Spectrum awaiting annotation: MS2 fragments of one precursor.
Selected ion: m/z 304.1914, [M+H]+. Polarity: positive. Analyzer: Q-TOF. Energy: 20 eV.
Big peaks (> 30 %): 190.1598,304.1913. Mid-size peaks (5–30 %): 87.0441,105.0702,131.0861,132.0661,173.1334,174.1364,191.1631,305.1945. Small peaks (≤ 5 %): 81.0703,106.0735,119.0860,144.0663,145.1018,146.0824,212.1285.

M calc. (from [M+H]+): 304.1914 - 1.0073 = 303.1841 Da
Got 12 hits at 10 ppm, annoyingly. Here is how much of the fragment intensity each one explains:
C18H25NO3 +2.2 ppm, 78%
C12H26N5O2P +5.6 ppm, 75%
C11H22FN7O2 +7.3 ppm, 75%
Tied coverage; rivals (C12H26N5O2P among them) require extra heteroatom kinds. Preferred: C18H25NO3, +2.2 ppm, RDBE 7.
Reading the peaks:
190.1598 C13H20N+, loss of C5H6O3
173.1334 C13H17+, loss of C5H9NO3
131.0861 C10H11+, loss of C8H15NO3
105.0702 C8H9+, loss of C10H17NO3
87.0441 C4H7O2+, loss of C14H19NO
Structural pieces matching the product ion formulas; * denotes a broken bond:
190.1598 *N1CCCCCC1c1cccc(C)c1
173.1334 *CCCCCC(*)c1cccc(C)c1
131.0861 *CCC(*)c1cccc(C)c1
105.0702 *C(*)c1cccc(C)c1
This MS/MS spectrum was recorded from c1(C)cccc(C2CCCCCN2C(=O)C2COCCO2)c1, which has the formula C18H25NO3.
